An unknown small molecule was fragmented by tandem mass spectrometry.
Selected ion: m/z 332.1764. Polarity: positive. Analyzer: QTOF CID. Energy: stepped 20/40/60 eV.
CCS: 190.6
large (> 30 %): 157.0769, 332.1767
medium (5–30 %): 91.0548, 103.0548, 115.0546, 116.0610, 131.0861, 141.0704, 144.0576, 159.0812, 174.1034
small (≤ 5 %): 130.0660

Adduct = [M+H]+
Formula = C21H21N3O
Smiles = Cc1ccccc1C1CC1C(=O)NCc1ncc(-c2ccccc2)[nH]1
